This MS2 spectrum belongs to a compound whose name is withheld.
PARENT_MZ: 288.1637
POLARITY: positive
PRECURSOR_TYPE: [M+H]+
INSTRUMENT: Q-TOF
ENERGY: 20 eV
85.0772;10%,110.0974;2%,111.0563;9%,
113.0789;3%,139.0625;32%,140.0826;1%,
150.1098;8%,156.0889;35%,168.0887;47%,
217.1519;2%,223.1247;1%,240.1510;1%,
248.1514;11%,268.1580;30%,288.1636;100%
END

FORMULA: C12H19F2N5O
SMILES: C1CCC(F)(F)C(CNC(=O)Nc2nnn(C)c2C)C1
